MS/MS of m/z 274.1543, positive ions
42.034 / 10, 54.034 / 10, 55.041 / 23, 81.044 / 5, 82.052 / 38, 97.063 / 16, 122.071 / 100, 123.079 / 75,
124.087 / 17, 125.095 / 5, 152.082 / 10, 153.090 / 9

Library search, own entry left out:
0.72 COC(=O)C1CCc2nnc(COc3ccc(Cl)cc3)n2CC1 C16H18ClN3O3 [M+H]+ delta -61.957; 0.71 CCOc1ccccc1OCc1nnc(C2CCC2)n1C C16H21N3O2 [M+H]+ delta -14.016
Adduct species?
[M+H]+
Possible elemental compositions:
C12H23ClF3N (-0.3 ppm), C10H20ClN7 (+0.6 ppm), C10H19F4N3O (+2.2 ppm), C15H19N3O2 (-2.6 ppm), C7H21ClFN7O (-3.6 ppm); 6 CHNOPSFCl formulas within 5 ppm
Elemental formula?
C15H19N3O2
Which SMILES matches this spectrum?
c1(COc2ccccc2CC)nnc2n1CCOCC2
Which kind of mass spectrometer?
Orbitrap ID-X
CE:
NCE 60%
